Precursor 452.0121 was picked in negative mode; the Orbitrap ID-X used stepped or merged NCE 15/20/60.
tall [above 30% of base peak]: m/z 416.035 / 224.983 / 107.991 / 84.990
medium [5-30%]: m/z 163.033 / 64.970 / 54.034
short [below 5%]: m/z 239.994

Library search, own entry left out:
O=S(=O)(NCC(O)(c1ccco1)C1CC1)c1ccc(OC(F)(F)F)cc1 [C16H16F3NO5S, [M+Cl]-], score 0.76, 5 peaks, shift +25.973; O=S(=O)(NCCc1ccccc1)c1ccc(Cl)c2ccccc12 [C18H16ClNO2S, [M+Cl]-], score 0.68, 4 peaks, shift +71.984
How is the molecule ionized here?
[M+Cl]-
Possible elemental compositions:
C16H14F3N3O3S2 (-0.4 ppm), C13H18ClF6NOS2 (+1.1 ppm), C23H13Cl2N3O (-2.1 ppm), C24H8ClN5O (+2.3 ppm), C14H15ClF3NO8 (-2.7 ppm); 130 CHNOPSFCl formulas within 5 ppm
Provide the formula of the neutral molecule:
C16H14F3N3O3S2
Resolved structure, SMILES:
Cn1nc(-c2cccs2)cc1CNS(=O)(=O)c1ccc(OC(F)(F)F)cc1
